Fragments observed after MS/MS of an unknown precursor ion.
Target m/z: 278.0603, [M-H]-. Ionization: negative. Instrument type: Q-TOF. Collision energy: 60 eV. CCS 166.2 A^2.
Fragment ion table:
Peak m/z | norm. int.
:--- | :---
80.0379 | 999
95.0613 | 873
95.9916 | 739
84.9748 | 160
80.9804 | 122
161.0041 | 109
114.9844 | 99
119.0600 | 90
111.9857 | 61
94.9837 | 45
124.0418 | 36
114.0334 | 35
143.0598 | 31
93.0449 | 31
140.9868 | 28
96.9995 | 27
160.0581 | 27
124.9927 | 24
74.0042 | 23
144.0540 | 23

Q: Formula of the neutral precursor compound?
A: C12H13N3O3S
Q: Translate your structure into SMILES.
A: O=C(OC)c1csc(NC(=O)c2cc(CC)n[nH]2)c1
